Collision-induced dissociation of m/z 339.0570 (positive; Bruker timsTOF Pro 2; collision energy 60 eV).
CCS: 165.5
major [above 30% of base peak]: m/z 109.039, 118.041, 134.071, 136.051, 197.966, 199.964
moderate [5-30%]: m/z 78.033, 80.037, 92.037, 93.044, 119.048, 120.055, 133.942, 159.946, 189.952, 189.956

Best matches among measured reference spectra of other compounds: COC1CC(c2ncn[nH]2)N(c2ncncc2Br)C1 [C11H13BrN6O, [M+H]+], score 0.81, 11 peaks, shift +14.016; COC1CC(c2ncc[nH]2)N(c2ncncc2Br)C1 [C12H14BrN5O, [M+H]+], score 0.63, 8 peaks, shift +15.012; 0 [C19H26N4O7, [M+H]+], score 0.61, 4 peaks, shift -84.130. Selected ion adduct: [M+H]+. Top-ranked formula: C12H15BrN6O. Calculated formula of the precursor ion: C12H16BrN6O+. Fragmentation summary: 197.966 C6H5BrN3+; 136.051 C6H6N3O+; 134.071 C7H8N3+; 120.055 C6H6N3+; 118.041 C6H4N3+. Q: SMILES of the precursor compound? COC1CC(c2nc(C)n[nH]2)N(c2ncncc2Br)C1.
